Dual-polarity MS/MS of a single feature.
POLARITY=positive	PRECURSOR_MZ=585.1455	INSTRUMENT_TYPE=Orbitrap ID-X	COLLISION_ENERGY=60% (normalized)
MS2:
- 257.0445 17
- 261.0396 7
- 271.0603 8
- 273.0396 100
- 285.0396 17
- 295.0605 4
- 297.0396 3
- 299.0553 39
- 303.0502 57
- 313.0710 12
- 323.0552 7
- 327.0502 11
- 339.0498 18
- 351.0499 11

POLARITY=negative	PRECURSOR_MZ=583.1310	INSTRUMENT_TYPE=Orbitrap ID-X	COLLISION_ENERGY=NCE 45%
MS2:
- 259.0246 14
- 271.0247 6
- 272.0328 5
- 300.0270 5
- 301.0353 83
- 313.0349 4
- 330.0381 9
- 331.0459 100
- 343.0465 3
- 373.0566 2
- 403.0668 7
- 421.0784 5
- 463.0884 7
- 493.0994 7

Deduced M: 584.1382 from 585.1455 as [M+H]+, 584.1383 from 583.1310 as [M-H]-.
Chemical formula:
C25H28O16
Fragment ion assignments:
from the [M-H]- precursor, 493.0994 C22H21O13-, 331.0459 C16H11O8-, 330.0381 C16H10O8-, 301.0353 C15H9O7-, 259.0246 C13H7O6-
So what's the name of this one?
Neomangiferin
Structure, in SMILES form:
O=c1c2cc(OC3OC(CO)C(O)C(O)C3O)c(O)cc2oc2cc(O)c(C3OC(CO)C(O)C(O)C3O)c(O)c12
